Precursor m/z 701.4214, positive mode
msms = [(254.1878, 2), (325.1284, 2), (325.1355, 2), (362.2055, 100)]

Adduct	[2M+Na]+
Formula	C17H29N3O4
Precursor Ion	C34H58N6NaO8+
Fragments	362.2055 C17H29N3NaO4+
Rdbe	5
Name	1-hydroxy-N-{1-[2-(morpholin-4-yl)ethyl]-2-oxopiperidin-3-yl}cyclopentane-1-carboxamide
Smiles	O=C1C(NC(=O)C2(O)CCCC2)CCCN1CCN1CCOCC1
Instrument	Bruker timsTOF Pro 2
Collision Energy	20 eV
Ccs	264.8
